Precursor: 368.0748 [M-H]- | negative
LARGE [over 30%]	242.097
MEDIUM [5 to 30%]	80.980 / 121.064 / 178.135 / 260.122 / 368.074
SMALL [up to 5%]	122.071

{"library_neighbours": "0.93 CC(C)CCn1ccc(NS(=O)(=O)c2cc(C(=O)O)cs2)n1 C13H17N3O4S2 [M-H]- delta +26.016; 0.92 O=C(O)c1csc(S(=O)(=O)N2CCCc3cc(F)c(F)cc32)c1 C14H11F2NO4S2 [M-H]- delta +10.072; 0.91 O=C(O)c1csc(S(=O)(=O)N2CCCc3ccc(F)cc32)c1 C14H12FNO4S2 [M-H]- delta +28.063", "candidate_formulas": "C15H19N3O4S2 (+1.0 ppm), C15H17ClFN5OS (-1.5 ppm), C13H21FNO6PS (+2.6 ppm), C11H16F5NO7 (-7.1 ppm); 130 CHNOPSFCl formulas within 10 ppm", "formula": "C15H19N3O4S2", "smiles": "CC(C)Cn1ncc(NS(=O)(=O)c2cc(C(=O)O)cs2)c1C1CC1", "name": "5-{[5-cyclopropyl-1-(2-methylpropyl)-1H-pyrazol-4-yl]sulfamoyl}thiophene-3-carboxylic acid", "instrument": "Bruker timsTOF Pro 2", "collision_energy": "stepped 20/40/60 eV", "ccs": "188.0"}
